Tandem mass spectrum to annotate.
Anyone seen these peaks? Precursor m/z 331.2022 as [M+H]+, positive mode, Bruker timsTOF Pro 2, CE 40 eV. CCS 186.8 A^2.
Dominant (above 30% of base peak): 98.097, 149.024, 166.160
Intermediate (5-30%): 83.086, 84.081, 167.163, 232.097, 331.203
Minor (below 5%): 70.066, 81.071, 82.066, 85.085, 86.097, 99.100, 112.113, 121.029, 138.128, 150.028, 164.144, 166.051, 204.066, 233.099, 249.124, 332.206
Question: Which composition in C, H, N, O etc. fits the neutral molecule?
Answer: C19H26N2O3
Question: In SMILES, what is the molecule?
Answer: O=C(O)c1ccc(C(=O)NC2CCN(CC3CCCC3)CC2)cc1
